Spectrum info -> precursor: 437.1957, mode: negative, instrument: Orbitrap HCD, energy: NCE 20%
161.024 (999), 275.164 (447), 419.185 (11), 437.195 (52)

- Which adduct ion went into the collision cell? [M-H]-
- Which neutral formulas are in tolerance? C12H24F6N10O (-2.0 ppm), C26H30O6 (-2.9 ppm), C16H34ClF3N4O2S (-3.0 ppm), C20H34ClF2N2O2P (+3.5 ppm), C16H33F3N2O6S (+4.2 ppm); 72 CHNOPSFCl formulas within 5 ppm
- Predicted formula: C26H30O6
- Assign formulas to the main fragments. 275.164 C17H23O3-, 161.024 C9H5O3-
- What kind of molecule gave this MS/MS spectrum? Phenylpropanoids and polyketides > Flavonoids > Flavans
- How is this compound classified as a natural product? Shikimates and Phenylpropanoids; Flavonoids
- Proposed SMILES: C=C(C)C(CC=C(C)C)Cc1c(O)cc(OC)c2c1OC(c1ccc(O)cc1O)CC2=O
- Substance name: Kurarinone
- Isolated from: Sophora flavescens, Megaselia flavescens and others
